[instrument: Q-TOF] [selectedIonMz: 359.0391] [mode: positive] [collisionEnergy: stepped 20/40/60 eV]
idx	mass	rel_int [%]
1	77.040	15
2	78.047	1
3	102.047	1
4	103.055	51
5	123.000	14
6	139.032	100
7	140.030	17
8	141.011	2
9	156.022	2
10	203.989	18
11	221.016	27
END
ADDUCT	[M+H]+
NEUTRAL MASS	358.0310
PRECURSOR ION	C15H17Cl2N2O2S+
FORMULA	C15H16Cl2N2O2S
RDBE	8
GROUPS	secondary amine; sulfonamide; benzene ring; aryl chloride
SMILES	CC(NCc1ccc(S(N)(=O)=O)c(Cl)c1)c1cccc(Cl)c1
NAME	2-chloro-4-({[1-(3-chlorophenyl)ethyl]amino}methyl)benzene-1-sulfonamide
